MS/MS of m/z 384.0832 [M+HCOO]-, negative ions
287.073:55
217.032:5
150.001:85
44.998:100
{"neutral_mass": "339.0853", "candidate_formulas": "C15H15F2N3O2S (-0.9 ppm), C10H16ClF2N7S (+1.6 ppm), C17H19ClFNOS (-2.9 ppm); 42 CHNOPSFCl formulas within 5 ppm", "formula": "C15H15F2N3O2S", "groups": "amide; alcohol; thioether; benzene ring; pyrazole", "smiles": "c1cc(NC(=O)c2cc3n(n2)CCCC3O)ccc1SC(F)F", "instrument": "Orbitrap ID-X", "collision_energy": "NCE 60"}
